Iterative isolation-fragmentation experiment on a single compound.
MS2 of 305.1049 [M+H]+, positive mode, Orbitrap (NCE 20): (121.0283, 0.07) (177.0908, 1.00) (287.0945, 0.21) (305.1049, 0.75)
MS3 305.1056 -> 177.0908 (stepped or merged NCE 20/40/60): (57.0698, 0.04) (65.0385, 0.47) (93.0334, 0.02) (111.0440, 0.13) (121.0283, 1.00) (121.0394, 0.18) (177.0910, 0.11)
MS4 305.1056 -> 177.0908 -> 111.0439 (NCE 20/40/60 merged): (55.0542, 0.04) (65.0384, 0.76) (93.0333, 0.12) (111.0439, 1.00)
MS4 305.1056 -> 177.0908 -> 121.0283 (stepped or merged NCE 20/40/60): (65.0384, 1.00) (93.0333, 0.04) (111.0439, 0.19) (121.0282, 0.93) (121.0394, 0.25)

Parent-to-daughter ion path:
C16H18ClN2O2+ -(C5H5ClN2)-> C11H13O2+ -(C4H8)-> C7H5O2+
{"formula": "C16H17ClN2O2", "name": "4-butoxy-N-(5-chloropyridin-2-yl)benzamide", "smiles": "CCCCOc1ccc(C(=O)Nc2ccc(Cl)cn2)cc1"}
